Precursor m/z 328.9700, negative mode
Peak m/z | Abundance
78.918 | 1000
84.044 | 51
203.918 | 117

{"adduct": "[M-H]-", "formula": "C12H12BrClN2O2", "smiles": "CN1CC(C(=O)Nc2ccc(Br)c(Cl)c2)CC1=O", "instrument": "Bruker timsTOF Pro 2", "collision_energy": "60 eV", "ccs": "177.0"}
